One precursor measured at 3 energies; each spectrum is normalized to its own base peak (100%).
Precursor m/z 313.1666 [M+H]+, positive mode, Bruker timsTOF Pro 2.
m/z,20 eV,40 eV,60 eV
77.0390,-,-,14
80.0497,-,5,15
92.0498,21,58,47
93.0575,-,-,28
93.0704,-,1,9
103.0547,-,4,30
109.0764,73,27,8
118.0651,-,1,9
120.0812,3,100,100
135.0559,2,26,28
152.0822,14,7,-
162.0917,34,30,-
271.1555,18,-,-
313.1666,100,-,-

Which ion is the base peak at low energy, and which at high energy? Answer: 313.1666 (C17H21N4O2+) and 120.0812 (C8H10N+), respectively.
Q: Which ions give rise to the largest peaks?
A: 271.1555 C15H19N4O+; 162.0917 C10H12NO+; 152.0822 C7H10N3O+; 135.0559 C7H7N2O+; 120.0812 C8H10N+; 109.0764 C6H9N2+; 103.0547 C8H7+; 93.0575 C6H7N+
Q: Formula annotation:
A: C17H20N4O2
Q: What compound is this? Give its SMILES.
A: c1(C(C)NC(=O)NCc2cccnc2)cccc(NC(C)=O)c1
